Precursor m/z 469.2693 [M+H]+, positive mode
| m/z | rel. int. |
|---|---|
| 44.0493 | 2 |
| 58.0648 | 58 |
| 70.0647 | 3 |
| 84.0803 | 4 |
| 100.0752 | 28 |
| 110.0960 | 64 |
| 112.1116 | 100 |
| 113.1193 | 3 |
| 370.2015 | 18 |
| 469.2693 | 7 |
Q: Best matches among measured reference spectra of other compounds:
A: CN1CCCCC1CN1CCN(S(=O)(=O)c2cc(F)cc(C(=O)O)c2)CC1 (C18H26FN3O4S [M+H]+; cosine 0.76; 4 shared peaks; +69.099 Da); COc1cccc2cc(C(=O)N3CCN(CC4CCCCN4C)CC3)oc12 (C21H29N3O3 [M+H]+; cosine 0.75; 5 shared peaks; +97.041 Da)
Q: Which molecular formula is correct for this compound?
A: C27H36N2O5
Q: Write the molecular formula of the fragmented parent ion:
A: C27H37N2O5+
Q: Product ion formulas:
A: 370.2015 C22H28NO4+, 112.1116 C7H14N+, 110.0960 C7H12N+, 100.0752 C5H10NO+, 84.0803 C5H10N+, 58.0648 C3H8N+
Q: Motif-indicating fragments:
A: 84.0803 = tetrahydropyridinium (piperidine type)
Q: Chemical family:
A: Organoheterocyclic compounds / Benzoxazepines
Q: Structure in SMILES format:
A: c1(OC)cc(-c2cc3c(c(OCC4CCCN(C)C4)c2)OCCN(C(=O)CC)C3)ccc1OC
Q: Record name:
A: I-CBP112
Q: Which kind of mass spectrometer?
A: Orbitrap ID-X
Q: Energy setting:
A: 45% (normalized)
